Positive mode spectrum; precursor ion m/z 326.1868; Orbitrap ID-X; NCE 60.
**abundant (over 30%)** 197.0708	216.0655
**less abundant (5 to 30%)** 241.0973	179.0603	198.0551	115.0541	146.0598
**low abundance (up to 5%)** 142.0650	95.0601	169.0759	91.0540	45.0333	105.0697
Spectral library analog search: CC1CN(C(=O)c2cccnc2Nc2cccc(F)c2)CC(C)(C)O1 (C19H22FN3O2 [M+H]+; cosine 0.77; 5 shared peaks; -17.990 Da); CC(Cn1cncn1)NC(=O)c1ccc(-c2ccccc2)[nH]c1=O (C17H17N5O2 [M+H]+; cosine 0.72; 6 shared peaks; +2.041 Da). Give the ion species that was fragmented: [M+H]+. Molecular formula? C19H23N3O2. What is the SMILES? CCN(CCNC(=O)c1ccc(-c2ccccc2)[nH]c1=O)C1CC1.
